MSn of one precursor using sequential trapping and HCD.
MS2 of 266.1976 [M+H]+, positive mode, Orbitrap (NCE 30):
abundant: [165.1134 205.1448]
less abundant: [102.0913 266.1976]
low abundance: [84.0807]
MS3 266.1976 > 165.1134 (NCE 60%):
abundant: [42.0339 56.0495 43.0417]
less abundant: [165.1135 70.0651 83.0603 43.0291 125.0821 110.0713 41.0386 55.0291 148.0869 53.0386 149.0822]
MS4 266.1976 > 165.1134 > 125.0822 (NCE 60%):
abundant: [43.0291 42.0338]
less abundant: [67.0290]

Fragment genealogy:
C13H24N5O+ -(C5H11NO)-> C8H13N4+ -(C3H4)-> C5H9N4+
Based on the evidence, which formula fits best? C13H23N5O
Top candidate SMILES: Cc1nnc(N2CC(C)N(CCO)C(C)C2)nc1C
